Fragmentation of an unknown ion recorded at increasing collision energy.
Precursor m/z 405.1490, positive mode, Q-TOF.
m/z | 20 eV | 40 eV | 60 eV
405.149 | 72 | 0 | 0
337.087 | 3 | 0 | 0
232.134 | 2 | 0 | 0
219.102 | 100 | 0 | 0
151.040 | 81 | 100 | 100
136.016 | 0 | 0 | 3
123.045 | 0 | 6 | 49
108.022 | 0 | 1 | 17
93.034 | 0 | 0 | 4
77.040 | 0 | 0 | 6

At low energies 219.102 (C13H15O3+) dominates the spectrum; 151.040 (C8H7O3+) does so at high energies.
Question: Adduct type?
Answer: [M+H]+
Question: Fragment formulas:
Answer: 219.102 C13H15O3+, 151.040 C8H7O3+, 123.045 C7H7O2+
Question: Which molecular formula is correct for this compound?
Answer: C20H24N2O5S
Question: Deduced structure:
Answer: COC(=O)Cc1csc(N(C)C(=O)c2ccc(OC3CCCC3)c(OC)c2)n1
